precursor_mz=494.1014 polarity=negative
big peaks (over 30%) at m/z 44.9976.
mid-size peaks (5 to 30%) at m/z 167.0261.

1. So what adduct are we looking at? [M+HCOO]-
2. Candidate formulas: C13H25FN3O9PS (-0.3 ppm), C25H20ClNO5 (+0.4 ppm), C18H23Cl2F2N5S (+2.8 ppm), C19H20F4NO5P (+3.7 ppm); 150 CHNOPSFCl formulas within 5 ppm
3. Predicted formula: C25H20ClNO5
4. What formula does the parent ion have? C26H21ClNO7-
5. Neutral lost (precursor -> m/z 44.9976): C25H20ClNO5
6. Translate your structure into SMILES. c1cc(Cl)ccc1C(=O)C(C)C1(O)C(=O)N(Cc2ccc3c(c2)OCO3)c2ccccc21
7. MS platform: Orbitrap ID-X
8. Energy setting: NCE 60
